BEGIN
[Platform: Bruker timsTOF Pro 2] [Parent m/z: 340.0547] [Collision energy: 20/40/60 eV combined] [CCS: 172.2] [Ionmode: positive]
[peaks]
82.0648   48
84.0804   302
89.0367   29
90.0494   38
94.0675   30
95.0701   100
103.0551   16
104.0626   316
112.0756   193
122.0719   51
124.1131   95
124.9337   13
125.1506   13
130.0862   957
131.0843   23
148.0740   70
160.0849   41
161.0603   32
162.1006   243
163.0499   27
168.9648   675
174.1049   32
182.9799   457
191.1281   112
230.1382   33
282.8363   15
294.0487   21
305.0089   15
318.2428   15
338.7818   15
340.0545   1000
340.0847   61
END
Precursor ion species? [M+H]+
Main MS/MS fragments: 182.9799 C8H8Br+, 168.9648 C7H6Br+, 130.0862 C6H12NO2+, 104.0626 C8H8+, 84.0804 C5H10N+
Key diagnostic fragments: 84.0804 = tetrahydropyridinium (piperidine type)
Formula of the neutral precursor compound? C15H18BrNO3
Number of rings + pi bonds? 7
Best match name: 1-[3-(4-bromophenyl)propanoyl]piperidine-4-carboxylic acid
Any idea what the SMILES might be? O=C(O)C1CCN(C(=O)CCc2ccc(Br)cc2)CC1
